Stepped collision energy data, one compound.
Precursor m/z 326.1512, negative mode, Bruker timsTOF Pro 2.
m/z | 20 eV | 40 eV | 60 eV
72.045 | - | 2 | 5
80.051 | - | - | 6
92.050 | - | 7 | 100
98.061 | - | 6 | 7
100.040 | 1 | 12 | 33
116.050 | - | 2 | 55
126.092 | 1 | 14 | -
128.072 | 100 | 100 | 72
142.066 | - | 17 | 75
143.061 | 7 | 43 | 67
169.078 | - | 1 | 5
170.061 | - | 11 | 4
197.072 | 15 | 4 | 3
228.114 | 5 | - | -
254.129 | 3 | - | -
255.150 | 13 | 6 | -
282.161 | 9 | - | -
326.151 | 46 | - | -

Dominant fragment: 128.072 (C6H10NO2-) at low energy, 92.050 (C6H6N-) at high energy.
Precursor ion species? [M-H]-
Key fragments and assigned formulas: 197.072 C12H9N2O-, 143.061 C9H7N2-, 142.066 C10H8N-, 128.072 C6H10NO2-, 126.092 C7H12NO-, 100.040 C4H6NO2-, 92.050 C6H6N-
Identify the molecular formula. C18H21N3O3
Suggested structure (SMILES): O=C(O)CN(C(=O)CCc1cnn(-c2ccccc2)c1)C1CCC1
